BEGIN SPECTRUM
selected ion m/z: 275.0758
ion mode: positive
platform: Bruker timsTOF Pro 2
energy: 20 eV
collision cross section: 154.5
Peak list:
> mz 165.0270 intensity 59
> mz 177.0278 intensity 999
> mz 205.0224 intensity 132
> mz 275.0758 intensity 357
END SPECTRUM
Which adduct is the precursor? [M+H]+. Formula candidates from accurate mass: C10H9F3N4O2 (+2.8 ppm), C9H14ClF3N2O2 (-3.9 ppm), C10H12F2N4OS (-5.3 ppm), C12H10N4O4 (-6.1 ppm), C9H13F3O6 (+7.7 ppm); 36 CHNOPSFCl formulas within 10 ppm. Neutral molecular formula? C10H9F3N4O2. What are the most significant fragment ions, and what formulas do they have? 177.0278 C6H4F3N2O+; 165.0270 C5H4F3N2O+. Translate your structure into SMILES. C(F)(F)(F)c1ccc(=O)n(Cc2nc(CC)no2)n1.
